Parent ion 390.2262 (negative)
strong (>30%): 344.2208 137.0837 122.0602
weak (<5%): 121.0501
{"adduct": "[M+HCOO]-", "candidate_formulas": "C17H27N7O (+0.8 ppm), C16H31F4NO2 (-3.2 ppm), C21H31NO3 (-6.9 ppm); 16 CHNOPSFCl formulas within 10 ppm", "formula": "C17H27N7O", "fragments": "344.2208 C17H26N7O-, 137.0837 C6H9N4-", "neutral_losses": "CH2O2 (formic acid from the adduct) to 344.2208", "smiles": "Cc1nn(C(C)(C)C)cc1C(C)NC(=O)Nc1cnc(N(C)C)nc1", "instrument": "Bruker timsTOF Pro 2", "collision_energy": "20/40/60 eV combined", "ccs": "205.3"}
